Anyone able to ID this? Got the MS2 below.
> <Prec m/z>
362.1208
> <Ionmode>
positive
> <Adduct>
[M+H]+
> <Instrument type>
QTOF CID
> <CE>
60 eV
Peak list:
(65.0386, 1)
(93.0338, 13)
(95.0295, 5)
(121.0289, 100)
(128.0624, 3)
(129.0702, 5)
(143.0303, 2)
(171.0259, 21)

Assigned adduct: [M+H]+. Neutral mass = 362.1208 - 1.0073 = 361.1135 Da.
Formula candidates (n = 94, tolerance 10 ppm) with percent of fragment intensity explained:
C16H18F3NO5 -0.5 ppm, 100%
C19H17F2NO4 +2.7 ppm, 100%
C11H16FN7O6 -3.0 ppm, 100%
Both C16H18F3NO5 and C19H17F2NO4 rationalize the MS/MS pattern to the same extent, and the correct formula is C19H17F2NO4 (+2.7 ppm, RDBE 11).
Sub-formulas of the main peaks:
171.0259 C8H5F2O2+, loss of C11H13NO2
129.0702 C10H9+, loss of C9H9F2NO4
128.0624 C10H8+, loss of C9H10F2NO4
121.0289 C7H5O2+, loss of C12H13F2NO2
95.0295 C6H4F+, loss of C13H14FNO4
93.0338 C6H5O+, loss of C13H13F2NO3
Assign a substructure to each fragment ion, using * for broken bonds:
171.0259 *C(=O)c1ccc(OC(F)F)cc1
121.0289 *Oc1ccc(C(*)=O)cc1
93.0338 *Oc1ccc(*)cc1
Structure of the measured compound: (5S)-1-[4-(difluoromethoxy)benzoyl]-5-phenylpyrrolidine-2-carboxylic acid, C19H17F2NO4, C1CC(c2ccccc2)N(C(=O)c2ccc(OC(F)F)cc2)C1C(=O)O.
